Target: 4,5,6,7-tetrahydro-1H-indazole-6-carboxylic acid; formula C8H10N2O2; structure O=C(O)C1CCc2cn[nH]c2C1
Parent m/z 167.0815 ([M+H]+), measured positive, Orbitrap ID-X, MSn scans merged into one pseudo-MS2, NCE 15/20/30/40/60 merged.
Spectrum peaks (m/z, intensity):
51.0229 2
53.0385 4
54.0337 3
67.0540 6
68.0492 2
77.0384 4
80.0493 6
81.0444 19
81.0570 4
93.0571 2
94.0649 23
95.0490 7
104.0492 3
105.0446 2
106.0524 2
121.0759 73
139.0865 4
167.0814 100
